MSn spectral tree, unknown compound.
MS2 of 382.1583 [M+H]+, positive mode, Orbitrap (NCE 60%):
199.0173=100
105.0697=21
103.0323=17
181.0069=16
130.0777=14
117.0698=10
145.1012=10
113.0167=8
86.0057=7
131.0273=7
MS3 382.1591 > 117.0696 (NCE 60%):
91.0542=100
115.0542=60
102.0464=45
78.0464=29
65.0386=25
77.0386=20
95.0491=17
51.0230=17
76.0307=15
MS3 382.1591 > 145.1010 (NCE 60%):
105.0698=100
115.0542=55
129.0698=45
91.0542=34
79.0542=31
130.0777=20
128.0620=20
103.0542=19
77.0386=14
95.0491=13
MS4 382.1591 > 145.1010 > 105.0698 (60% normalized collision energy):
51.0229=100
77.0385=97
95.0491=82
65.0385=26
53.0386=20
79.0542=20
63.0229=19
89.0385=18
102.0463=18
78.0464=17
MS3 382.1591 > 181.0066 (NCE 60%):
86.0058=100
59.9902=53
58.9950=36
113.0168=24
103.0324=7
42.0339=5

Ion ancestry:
C21H24N3O2S+ -(C12H15N3O2S)-> C9H9+
C21H24N3O2S+ -(C10H11N3O2S)-> C11H13+ -(C3H4)-> C8H9+
C21H24N3O2S+ -(C14H19N)-> C7H5N2O2S+
1. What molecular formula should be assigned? C21H23N3O2S
2. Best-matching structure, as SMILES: Cc1ccccc1C1CC(N(C(=O)c2cnc3n(c2=O)CCS3)C2CC2)C1
3. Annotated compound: N-cyclopropyl-N-[3-(2-methylphenyl)cyclobutyl]-5-oxo-2H,3H,5H-[1,3]thiazolo[3,2-a]pyrimidine-6-carboxamide
